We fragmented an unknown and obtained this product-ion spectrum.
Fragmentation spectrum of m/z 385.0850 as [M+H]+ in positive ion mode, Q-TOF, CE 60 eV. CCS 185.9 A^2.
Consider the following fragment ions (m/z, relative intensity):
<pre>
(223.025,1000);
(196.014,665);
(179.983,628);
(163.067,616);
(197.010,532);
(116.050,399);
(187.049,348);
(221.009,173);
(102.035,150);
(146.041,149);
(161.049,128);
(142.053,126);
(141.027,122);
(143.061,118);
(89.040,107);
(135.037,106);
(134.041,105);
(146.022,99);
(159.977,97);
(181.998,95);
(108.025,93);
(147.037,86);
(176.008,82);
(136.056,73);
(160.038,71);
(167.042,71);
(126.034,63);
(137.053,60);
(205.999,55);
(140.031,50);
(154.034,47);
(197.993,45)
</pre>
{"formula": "C17H13ClF4N4", "smiles": "N#Cc1ccc(N2CCN(c3ncc(C(F)(F)F)cc3Cl)CC2)c(F)c1"}
